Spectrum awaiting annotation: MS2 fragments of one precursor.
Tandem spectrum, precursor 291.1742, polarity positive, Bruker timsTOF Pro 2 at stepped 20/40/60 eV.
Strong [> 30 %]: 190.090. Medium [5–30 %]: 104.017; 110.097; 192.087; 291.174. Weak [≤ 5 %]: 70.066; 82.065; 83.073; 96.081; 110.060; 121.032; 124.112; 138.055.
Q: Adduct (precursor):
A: [M+H]+
Q: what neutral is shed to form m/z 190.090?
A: C5H11NO
Q: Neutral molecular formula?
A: C13H26N2O3S
Q: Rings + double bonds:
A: 2
Q: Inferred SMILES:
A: CCC(C)NC(=O)C(C)N1CCC(C)S(=O)(=O)CC1
